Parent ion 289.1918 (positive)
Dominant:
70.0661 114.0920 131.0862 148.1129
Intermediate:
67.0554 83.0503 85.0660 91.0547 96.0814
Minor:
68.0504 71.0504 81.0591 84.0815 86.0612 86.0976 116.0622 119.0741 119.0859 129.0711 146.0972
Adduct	[M+H]+
Neutral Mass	288.1838
Candidate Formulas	C14H25FN2O3 (-1.4 ppm), C17H24N2O2 (+2.6 ppm), C12H25ClN6 (+5.6 ppm), C12H24F4N2O (+7.1 ppm), C10H21FN8O (+7.9 ppm); 11 CHNOPSFCl formulas within 10 ppm
Formula	C17H24N2O2
Rdbe	7
Smiles	CC1c2ccccc2CCN1C(=O)CNCC1CCCO1
Instrument	Bruker timsTOF Pro 2
Collision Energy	40 eV
Ccs	176.5
